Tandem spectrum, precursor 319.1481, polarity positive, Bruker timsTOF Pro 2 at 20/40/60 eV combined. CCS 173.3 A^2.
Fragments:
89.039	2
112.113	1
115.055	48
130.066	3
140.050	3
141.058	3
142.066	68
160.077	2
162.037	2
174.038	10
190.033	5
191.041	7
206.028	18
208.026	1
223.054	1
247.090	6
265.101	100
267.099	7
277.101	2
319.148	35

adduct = [M+H]+
neutral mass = 318.1402
precursor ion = C17H23N2O2S+
fragments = 265.101 C13H17N2O2S+, 247.090 C13H15N2OS+, 206.028 C10H8NO2S+, 190.033 C10H8NOS+, 142.066 C10H8N+
formula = C17H22N2O2S
rdbe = 8
groups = sulfonamide; benzene ring; pyridine
smiles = CCCN(CC1CC1)S(=O)(=O)c1cccc2cc(C)cnc12
name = N-(cyclopropylmethyl)-3-methyl-N-propylquinoline-8-sulfonamide
